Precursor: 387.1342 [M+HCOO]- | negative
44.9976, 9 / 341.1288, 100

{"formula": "C14H22N4O4S", "groups": "sulfonamide, piperidine, pyrimidine", "smiles": "Cn1cc(N2CCC(NS(=O)(=O)C3CC3)CC2)c(=O)n(C)c1=O", "instrument": "Orbitrap ID-X", "collision_energy": "NCE 15"}
